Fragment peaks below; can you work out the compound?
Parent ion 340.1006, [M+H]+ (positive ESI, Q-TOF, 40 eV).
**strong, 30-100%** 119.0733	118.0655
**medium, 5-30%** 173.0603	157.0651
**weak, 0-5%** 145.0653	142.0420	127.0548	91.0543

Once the [M+H]+ adduct is accounted for, M = 340.1006 - 1.0073 = 339.0933 Da.
Accurate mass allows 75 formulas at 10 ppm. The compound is C19H17NO3S (+1.2 ppm, 12 rings plus double bonds).
Major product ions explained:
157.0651 C11H9O+, loss of C8H9NO2S
119.0733 C8H9N+, loss of C11H9O3S
118.0655 C8H8N+, loss of C11H10O3S
What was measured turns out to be COc1ccc(S(=O)(=O)N2CCc3ccccc32)c2ccccc12, i.e. C19H17NO3S.
